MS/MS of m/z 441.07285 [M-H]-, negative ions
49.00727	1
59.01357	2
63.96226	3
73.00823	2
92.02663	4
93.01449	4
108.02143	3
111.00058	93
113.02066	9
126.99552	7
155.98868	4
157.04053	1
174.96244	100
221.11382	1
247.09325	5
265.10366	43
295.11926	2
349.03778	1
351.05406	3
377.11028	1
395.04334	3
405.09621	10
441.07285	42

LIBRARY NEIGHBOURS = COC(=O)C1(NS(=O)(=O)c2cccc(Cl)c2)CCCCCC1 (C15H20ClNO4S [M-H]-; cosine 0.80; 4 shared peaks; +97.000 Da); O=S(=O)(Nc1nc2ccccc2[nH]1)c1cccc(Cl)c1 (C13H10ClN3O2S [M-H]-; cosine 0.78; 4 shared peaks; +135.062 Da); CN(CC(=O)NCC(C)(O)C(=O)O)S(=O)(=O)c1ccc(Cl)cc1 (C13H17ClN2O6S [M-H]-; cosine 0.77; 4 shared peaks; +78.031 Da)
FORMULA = C21H21ClF2O4S
PRECURSOR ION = C21H20ClF2O4S-
FRAGMENTS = 405.09621 C21H19F2O4S-; 174.96244 C6H4ClO2S-; 111.00058 C6H4Cl-
GROUPS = carboxylic acid, sulfone, benzene ring, aryl fluoride, aryl chloride
SMILES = c1cc(F)cc(C2(S(=O)(=O)c3ccc(Cl)cc3)CCC(CCC(=O)O)CC2)c1F
INSTRUMENT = Orbitrap ID-X, MSn scans merged into one pseudo-MS2
COLLISION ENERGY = NCE 20/30/40/60 merged
